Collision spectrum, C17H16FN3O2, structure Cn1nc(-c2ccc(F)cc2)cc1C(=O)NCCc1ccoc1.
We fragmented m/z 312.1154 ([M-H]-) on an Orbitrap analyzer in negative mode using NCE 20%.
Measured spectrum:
175.0668 = 999 <C10H8FN2->; 312.1144 = 320 <C17H15FN3O2->; 54.0344 = 140 <C3H4N->; 120.0249 = 86; 219.0566 = 86
